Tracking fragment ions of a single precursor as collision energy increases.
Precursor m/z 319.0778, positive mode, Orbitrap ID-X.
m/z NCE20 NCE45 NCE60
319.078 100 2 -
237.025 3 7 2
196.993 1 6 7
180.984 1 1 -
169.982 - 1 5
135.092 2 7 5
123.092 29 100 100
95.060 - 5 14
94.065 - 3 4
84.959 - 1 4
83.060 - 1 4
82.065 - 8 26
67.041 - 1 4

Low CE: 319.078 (C15H16ClN4S+) most intense. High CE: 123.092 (C7H11N2+) most intense.
{"adduct": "[M+H]+", "fragments": "123.092 C7H11N2+, 95.060 C5H7N2+", "formula": "C15H15ClN4S", "smiles": "Cc1nccn1CC1CN(c2nc3ccc(Cl)cc3s2)C1"}
